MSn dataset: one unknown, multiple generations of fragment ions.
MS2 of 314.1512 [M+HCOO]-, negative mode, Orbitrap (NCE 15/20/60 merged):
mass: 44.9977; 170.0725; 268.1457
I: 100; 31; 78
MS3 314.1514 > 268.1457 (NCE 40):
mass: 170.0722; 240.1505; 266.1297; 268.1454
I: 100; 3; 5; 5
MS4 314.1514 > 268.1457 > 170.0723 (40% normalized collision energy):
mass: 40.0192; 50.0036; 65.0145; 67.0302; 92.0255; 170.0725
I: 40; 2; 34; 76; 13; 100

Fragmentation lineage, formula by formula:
C17H20N3O3- -(CH2O2)-> C16H18N3O- -(C6H10O)-> C10H8N3-
{"formula": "C16H19N3O", "smiles": "OC1CCCCC1Nc1ccnc(-c2ccccc2)n1"}
